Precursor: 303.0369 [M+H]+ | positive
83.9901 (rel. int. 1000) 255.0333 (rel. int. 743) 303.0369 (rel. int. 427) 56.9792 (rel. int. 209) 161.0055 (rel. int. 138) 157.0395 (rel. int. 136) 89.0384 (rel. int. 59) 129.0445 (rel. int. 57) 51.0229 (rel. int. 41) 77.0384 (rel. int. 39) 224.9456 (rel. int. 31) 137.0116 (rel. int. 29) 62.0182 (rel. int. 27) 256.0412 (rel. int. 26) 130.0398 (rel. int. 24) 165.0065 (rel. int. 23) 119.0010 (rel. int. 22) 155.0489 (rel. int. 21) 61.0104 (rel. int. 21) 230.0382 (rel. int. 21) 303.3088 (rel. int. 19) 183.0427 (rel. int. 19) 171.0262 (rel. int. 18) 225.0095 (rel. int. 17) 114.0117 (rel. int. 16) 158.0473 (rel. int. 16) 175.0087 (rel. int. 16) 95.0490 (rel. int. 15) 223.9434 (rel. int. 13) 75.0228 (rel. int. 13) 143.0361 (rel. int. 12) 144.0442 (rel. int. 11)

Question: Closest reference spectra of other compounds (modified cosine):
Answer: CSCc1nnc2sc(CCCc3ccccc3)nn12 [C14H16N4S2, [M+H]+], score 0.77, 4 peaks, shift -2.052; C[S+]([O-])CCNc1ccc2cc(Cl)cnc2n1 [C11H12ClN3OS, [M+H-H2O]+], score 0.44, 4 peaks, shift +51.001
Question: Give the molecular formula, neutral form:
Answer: C13H10N4OS2
Question: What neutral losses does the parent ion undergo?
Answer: CH4S (methanethiol) to 255.0333
Question: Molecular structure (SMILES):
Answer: CSCc1nnc2sc(-c3cc4ccccc4o3)nn12
Question: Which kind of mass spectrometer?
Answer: Orbitrap ID-X, MSn scans merged into one pseudo-MS2
Question: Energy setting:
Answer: NCE 20/30/40/60 merged
